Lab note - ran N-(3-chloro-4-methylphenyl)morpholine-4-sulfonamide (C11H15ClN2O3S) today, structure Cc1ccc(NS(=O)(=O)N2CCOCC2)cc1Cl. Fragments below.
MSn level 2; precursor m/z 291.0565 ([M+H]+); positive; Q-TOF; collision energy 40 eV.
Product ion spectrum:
156.021(7)  146.083(5)  141.034(55)  140.027(100)  113.016(34)  106.065(21)  104.050(32)  86.060(8)  77.039(25)
CCS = 159.7
